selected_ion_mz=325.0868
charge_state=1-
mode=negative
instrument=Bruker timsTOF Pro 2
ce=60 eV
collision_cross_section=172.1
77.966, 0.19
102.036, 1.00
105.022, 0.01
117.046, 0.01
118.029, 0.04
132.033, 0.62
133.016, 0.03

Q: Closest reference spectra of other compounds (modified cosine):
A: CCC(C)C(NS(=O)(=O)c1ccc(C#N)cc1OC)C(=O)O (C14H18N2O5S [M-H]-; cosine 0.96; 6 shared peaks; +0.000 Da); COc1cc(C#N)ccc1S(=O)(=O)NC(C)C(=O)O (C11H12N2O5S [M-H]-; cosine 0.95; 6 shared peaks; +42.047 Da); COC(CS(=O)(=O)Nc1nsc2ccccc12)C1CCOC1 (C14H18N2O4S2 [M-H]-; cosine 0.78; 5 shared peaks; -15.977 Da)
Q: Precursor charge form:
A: [M-H]-
Q: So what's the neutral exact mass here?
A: 326.0936
Q: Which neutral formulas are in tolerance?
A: C9H17Cl2FN8 (+1.1 ppm), C14H18N2O5S (+1.3 ppm), C19H15FO4 (-4.2 ppm), C10H19F5N2S2 (+9.5 ppm); 75 CHNOPSFCl formulas within 10 ppm
Q: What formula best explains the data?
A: C14H18N2O5S
Q: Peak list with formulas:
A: 118.029 C7H4NO-; 102.036 C7H4N-; 77.966 NO2S-
Q: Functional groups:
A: carboxylic acid, methoxy, nitrile, sulfonamide, benzene ring
Q: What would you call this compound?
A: (2S)-2-(4-cyano-2-methoxybenzenesulfonamido)-4-methylpentanoic acid
Q: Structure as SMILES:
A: COc1cc(C#N)ccc1S(=O)(=O)NC(CC(C)C)C(=O)O
